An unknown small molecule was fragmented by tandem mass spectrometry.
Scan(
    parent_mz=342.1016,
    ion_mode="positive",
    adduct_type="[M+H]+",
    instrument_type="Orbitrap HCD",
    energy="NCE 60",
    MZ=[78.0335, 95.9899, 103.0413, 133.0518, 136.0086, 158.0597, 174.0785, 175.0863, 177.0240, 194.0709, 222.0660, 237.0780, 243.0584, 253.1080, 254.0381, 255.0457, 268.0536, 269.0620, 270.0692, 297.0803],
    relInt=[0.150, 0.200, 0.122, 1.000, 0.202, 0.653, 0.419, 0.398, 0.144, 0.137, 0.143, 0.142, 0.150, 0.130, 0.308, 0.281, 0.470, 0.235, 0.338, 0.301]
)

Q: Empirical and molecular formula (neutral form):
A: C16H15N5O2S
Q: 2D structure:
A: COc1ccc(-c2ccnn2-c2ccc(SCC(N)=O)nn2)cc1
